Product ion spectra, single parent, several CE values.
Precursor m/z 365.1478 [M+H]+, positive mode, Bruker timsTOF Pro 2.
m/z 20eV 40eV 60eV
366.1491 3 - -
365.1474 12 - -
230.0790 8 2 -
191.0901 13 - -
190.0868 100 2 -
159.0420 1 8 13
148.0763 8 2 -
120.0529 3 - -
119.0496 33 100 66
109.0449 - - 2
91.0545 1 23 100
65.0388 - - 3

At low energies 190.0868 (C11H12NO2+) dominates the spectrum; 91.0545 (C7H7+) does so at high energies.
1. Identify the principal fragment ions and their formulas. 190.0868 C11H12NO2+; 159.0420 C8H6F3+; 119.0496 C8H7O+; 91.0545 C7H7+
2. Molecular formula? C19H19F3N2O2
3. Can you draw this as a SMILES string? Cc1cccc(C(=O)NCCC(=O)NCc2cccc(C(F)(F)F)c2)c1
